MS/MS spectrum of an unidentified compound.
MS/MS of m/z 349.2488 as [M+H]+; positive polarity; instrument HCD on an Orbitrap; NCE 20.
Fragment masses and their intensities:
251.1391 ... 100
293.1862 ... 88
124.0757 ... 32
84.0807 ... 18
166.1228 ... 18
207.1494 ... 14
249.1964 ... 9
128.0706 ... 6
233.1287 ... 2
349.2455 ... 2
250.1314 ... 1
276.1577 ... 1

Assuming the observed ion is [M+H]+, M is 349.2488 - 1.0073 = 348.2415 Da.
Even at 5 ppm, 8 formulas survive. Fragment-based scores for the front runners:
C20H32N2O3 +0.7 ppm, 100%
C18H34F2N2S +1.3 ppm, 72%
C13H32N8OS -1.3 ppm, 54%
C17H33FN2O4 -2.6 ppm, 8%
C14H33N6O2P +3.6 ppm, 29%
Anyone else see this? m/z 124.0757 fits C7H10NO+ from C20H32N2O3 but nothing from C18H34F2N2S.
With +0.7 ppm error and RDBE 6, C20H32N2O3 fits the fragments better than the alternatives.
Fragment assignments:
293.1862 C16H25N2O3+, loss of butene (C4H8)
251.1391 C13H19N2O3+, loss of C7H14
249.1964 C15H25N2O+, loss of a Boc group, as isobutene + CO2 (C5H8O2)
207.1494 C12H19N2O+, loss of C8H14O2
166.1228 C10H16NO+, loss of C10H17NO2
128.0706 C6H10NO2+, loss of C14H23NO
124.0757 C7H10NO+, loss of C13H23NO2
84.0807 C5H10N+, loss of C15H23NO3; tetrahydropyridinium (piperidine type)
Fragment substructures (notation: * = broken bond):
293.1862 *OC(=O)N1CCC(c2cc(OC(C)C)c(N)cc2C)CC1
251.1391 *OC(=O)N1CCC(c2cc(O*)c(N)cc2C)CC1
249.1964 *N1CCC(c2cc(OC(C)C)c(N)cc2C)CC1
207.1494 *Oc1cc(C2CCN(*)CC2)c(C)cc1N
Best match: Cc1cc(N)c(OC(C)C)cc1C1CCN(C(=O)OC(C)(C)C)CC1 [C20H32N2O3]
